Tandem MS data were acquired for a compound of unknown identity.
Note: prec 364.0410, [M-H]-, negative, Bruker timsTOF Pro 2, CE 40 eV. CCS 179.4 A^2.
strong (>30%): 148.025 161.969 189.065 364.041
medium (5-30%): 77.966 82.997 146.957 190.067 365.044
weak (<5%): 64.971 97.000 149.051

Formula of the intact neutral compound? C13H14F3N3O2S2
Can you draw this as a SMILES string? O=S(=O)(NCC1CCc2nc(C(F)(F)F)cn2C1)c1cccs1
So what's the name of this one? N-{[2-(trifluoromethyl)-5H,6H,7H,8H-imidazo[1,2-a]pyridin-6-yl]methyl}thiophene-2-sulfonamide
